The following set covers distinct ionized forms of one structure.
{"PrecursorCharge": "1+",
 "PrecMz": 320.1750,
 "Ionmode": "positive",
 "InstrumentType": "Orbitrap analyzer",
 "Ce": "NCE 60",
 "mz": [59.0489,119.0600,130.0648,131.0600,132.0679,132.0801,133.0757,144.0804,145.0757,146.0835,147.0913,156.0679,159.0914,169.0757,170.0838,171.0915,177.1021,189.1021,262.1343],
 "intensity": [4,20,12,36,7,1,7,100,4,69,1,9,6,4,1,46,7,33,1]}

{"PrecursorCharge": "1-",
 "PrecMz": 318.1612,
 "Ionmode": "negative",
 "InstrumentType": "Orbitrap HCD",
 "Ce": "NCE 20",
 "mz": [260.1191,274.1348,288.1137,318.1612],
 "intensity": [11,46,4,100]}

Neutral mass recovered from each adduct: 319.1677 from 320.1750 as [M+H]+; 319.1685 from 318.1612 as [M-H]-.
Question: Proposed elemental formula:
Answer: C20H21N3O
Question: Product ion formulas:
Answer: from the [M-H]- precursor, 288.1137 C18H14N3O-, 274.1348 C18H16N3-, 260.1191 C17H14N3-
Question: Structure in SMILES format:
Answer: Cc1[nH]c2ccccc2c1Cc1nc2ccccc2n1CC(C)O
